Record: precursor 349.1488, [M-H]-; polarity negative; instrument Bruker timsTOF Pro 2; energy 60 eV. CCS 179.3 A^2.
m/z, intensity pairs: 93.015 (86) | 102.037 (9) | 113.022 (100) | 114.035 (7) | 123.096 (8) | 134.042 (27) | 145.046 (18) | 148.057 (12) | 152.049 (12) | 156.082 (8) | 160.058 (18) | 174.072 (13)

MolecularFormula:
C17H20F2N4O2
Anyone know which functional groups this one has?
carboxylic acid; tertiary amine; benzene ring; piperidine; aryl fluoride
Predicted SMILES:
O=C(O)Cn1cc(CCN2CCC(c3cccc(F)c3F)CC2)nn1
